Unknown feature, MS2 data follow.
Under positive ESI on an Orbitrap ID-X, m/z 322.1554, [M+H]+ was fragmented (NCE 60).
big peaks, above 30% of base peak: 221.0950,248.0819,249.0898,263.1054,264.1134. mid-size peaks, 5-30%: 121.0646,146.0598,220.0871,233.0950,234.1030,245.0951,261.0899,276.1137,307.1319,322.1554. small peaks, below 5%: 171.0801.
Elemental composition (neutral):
C19H19N3O2
Tentative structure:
COc1ccc(-c2cn3c4ccccc4nc3n2CCCO)cc1
